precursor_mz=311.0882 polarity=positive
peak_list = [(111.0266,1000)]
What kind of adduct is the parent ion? [M+H]+. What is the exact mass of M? 310.0810. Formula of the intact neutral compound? C14H18N2O2S2. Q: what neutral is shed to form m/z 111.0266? C8H12N2O2S. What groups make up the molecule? secondary amine, sulfonamide, benzene ring, thiophene. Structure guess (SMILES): Cc1ccsc1CNCCc1ccc(S(N)(=O)=O)cc1. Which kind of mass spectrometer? Orbitrap ID-X. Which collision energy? 20% (normalized).
